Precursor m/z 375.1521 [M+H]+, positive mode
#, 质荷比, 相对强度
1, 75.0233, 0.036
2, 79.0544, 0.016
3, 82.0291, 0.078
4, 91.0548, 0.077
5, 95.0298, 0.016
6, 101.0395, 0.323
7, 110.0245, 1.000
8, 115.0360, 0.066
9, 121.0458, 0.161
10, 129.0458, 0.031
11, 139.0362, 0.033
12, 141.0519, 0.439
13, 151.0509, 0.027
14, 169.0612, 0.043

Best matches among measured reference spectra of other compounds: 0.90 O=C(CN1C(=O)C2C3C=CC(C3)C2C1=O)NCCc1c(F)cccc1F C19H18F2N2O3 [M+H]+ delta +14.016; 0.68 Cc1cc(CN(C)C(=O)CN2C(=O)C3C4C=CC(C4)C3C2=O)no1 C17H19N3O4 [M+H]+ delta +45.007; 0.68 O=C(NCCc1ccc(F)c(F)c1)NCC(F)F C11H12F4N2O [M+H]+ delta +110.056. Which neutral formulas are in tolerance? C11H23FN4O9 (-0.2 ppm), C20H20F2N2O3 (+1.7 ppm), C16H19FN8S (+2.9 ppm), C20H23FN2O2S (-4.3 ppm), C11H25F2N6O2PS (-4.6 ppm); 101 CHNOPSFCl formulas within 10 ppm. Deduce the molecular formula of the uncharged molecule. C20H20F2N2O3. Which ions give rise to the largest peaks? 169.0612 C7H9N2O3+, 141.0519 C8H7F2+, 139.0362 C8H5F2+, 115.0360 C6H5F2+, 91.0548 C7H7+, 82.0291 C4H4NO+, 75.0233 C6H3+. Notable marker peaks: 91.0548 = benzyl/tropylium. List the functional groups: amide, imide, benzene ring, aryl fluoride. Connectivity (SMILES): CC(c1ccc(F)c(F)c1)N(C)C(=O)CN1C(=O)C2C3C=CC(C3)C2C1=O. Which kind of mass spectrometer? Bruker timsTOF Pro 2. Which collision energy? 60 eV. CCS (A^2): 182.9.
